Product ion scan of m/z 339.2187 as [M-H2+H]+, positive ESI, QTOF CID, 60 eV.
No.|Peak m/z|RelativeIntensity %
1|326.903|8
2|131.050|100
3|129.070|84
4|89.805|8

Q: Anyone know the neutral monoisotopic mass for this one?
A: 340.2263
Q: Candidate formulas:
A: C20H28N4O (+2.2 ppm), C19H33ClN2O (-3.1 ppm), C14H30F2N4O3 (-4.5 ppm), C15H34FN2O3P (-6.0 ppm), C14H33ClN4O3 (+8.7 ppm); 20 CHNOPSFCl formulas within 10 ppm
Q: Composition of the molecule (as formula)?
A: C20H28N4O
Q: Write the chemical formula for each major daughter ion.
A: 131.050 C9H7O+; 129.070 C10H9+
Q: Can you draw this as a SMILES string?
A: CC(C)(C)c1ccc(CCC(=O)NCCc2nncn2C2CC2)cc1
